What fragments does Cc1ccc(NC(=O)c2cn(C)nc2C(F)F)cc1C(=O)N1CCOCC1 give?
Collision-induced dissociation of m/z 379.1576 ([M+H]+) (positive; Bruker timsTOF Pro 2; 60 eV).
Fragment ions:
mass;Relative
159.0369;999
224.0823;241
196.0873;176
244.0886;159
155.0615;150
169.0765;125
226.0977;121
181.0652;81
